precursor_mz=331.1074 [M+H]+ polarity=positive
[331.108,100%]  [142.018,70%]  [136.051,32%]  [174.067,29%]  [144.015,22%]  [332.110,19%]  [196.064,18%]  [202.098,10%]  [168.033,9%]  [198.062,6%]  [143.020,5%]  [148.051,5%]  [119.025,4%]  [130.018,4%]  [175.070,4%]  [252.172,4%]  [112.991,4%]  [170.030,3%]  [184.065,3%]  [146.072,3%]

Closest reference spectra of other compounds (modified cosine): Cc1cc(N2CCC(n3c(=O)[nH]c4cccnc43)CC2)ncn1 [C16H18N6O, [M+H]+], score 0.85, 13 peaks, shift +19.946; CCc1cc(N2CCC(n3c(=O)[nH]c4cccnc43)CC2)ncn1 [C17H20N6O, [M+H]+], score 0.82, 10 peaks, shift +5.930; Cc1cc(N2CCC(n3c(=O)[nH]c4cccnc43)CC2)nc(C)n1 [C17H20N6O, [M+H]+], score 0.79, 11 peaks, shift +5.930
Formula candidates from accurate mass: C12H24ClFN2OS2 (-0.4 ppm), C15H15ClN6O (+1.6 ppm), C13H11FN8O2 (+3.7 ppm), C8H17F2N6O4P (-4.8 ppm), C15H20ClFN2OS (+9.8 ppm); 79 CHNOPSFCl formulas within 10 ppm
Elemental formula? C15H15ClN6O
State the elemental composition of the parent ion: C15H16ClN6O+
Main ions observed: 202.098 C11H12N3O+, 196.064 C9H11ClN3+, 174.067 C9H8N3O+, 168.033 C7H7ClN3+, 148.051 C7H6N3O+, 142.018 C5H5ClN3+, 130.018 C4H5ClN3+, 112.991 C4H2ClN2+
Neutral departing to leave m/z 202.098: C4H4ClN3
SMILES: O=c1[nH]c2cccnc2n1C1CCN(c2ncncc2Cl)CC1
Instrument: Bruker timsTOF Pro 2
Collision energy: 20/40/60 eV combined
CCS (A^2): 175.7
